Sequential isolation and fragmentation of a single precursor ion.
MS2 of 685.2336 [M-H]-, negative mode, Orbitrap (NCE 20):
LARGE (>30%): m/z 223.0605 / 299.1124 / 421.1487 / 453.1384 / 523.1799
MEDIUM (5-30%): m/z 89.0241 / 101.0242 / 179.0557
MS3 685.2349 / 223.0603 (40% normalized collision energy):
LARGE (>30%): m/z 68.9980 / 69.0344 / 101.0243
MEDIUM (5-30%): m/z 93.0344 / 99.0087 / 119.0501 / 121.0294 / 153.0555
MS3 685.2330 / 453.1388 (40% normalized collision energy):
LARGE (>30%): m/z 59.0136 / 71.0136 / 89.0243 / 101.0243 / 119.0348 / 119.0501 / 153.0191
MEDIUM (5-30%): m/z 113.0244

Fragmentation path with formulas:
C31H41O17-, minus C20H30O12 gives C11H11O5-
C31H41O17-, minus C10H16O6 gives C21H25O11-
1. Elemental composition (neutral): C31H42O17
2. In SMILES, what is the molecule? CC=C1C(OC2OC(CO)C(O)C(O)C2O)OC=C(C(=O)OC)C1CC(=O)OCC1OC(OCCc2ccc(O)cc2)C(O)C(O)C1O
3. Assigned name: Nuezhenide
